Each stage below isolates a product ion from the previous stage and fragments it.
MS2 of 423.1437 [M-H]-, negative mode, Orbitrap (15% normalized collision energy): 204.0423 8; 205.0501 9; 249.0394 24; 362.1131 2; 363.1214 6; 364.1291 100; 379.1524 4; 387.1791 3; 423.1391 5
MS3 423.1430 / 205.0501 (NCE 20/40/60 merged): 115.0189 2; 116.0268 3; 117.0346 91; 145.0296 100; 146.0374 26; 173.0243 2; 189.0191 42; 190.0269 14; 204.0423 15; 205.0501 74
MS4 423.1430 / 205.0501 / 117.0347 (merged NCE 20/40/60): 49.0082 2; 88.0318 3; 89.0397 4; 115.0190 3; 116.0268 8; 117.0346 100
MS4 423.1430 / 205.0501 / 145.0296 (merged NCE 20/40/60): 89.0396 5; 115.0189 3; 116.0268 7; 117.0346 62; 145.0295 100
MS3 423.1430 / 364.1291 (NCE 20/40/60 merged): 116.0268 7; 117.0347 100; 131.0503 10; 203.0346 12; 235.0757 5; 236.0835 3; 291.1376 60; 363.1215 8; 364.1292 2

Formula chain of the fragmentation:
C24H23O7-, minus C13H14O3 gives C11H9O4-, minus C3H4O3 gives C8H5O-
C24H23O7-, minus C13H14O3 gives C11H9O4-, minus C2H4O2 gives C9H5O2-
C24H23O7-, minus C2H3O2 gives C22H20O5-
1. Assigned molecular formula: C24H24O7
2. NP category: Shikimates and Phenylpropanoids; Lignans
3. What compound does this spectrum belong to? butyrolactone i
4. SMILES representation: COC(=O)C1(Cc2ccc(O)c(CC=C(C)C)c2)OC(=O)C(O)=C1c1ccc(O)cc1
